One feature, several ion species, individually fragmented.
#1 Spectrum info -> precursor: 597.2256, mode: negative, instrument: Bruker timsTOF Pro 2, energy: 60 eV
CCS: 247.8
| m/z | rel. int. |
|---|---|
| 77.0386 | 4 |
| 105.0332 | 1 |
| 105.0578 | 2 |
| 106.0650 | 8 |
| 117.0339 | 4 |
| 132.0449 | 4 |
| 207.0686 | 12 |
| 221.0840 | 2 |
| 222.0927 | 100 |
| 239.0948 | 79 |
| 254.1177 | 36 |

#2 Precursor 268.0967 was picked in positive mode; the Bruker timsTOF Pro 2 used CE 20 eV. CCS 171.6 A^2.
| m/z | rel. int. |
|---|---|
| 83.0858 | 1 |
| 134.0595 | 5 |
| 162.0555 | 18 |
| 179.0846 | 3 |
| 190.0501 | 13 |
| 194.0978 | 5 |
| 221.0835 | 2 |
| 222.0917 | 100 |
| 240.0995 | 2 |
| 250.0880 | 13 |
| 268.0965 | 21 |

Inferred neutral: 299.1164 from 597.2256 as [2M-H]-, 299.1156 from 268.0967 as [M+H-CH3OH]+
formula	C17H17NO4
fragments	from the [2M-H]- precursor, 254.1177 C16H16NO2-, 222.0927 C15H12NO-, 132.0449 C8H6NO-, 106.0650 C7H8N-, 77.0386 C6H5-
smiles	O=C(Nc1cccc(CC(=O)O)c1)C(OC)c1ccccc1
